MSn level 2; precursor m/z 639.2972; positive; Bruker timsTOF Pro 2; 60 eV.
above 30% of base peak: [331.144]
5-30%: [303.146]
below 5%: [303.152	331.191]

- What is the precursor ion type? [2M+Na]+
- what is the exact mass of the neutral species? 308.1536
- Which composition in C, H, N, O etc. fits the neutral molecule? C16H21FN2O3
- What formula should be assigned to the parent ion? C32H42F2N4NaO6+
